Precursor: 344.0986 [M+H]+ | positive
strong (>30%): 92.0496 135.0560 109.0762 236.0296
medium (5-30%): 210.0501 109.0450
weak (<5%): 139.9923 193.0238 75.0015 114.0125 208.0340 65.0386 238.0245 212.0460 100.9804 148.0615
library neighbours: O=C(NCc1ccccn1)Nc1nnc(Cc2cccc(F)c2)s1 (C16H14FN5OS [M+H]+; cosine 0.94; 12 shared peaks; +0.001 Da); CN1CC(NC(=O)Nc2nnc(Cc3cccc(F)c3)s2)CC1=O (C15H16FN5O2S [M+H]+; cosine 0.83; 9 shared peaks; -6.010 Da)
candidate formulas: C14H21Cl2F2NO2 (-1.2 ppm), C11H17F3N3O4P (+1.3 ppm), C16H14FN5OS (+3.0 ppm), C13H18N3O6P (-5.8 ppm), C11H19ClFN3O6 (-9.7 ppm); 79 CHNOPSFCl formulas within 10 ppm
formula: C16H14FN5OS
groups: urea, benzene ring, pyridine, aryl fluoride
smiles: O=C(NCc1ccccn1)Nc1nnc(Cc2ccc(F)cc2)s1
instrument: Bruker timsTOF Pro 2
collision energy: 40 eV
ccs: 182.2
